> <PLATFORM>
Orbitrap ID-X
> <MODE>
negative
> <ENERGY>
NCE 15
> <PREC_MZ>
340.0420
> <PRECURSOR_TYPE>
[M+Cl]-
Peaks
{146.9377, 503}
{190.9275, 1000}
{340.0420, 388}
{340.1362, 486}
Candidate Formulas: C7H17ClFN5O3S (+0.4 ppm), C9H14F3NO7 (+1.2 ppm), C15H15NO4S (+1.4 ppm), C10H13ClF5N3 (+2.6 ppm), C10H10F3N5O3 (-3.2 ppm); 26 CHNOPSFCl formulas within 5 ppm
Formula: C15H15NO4S
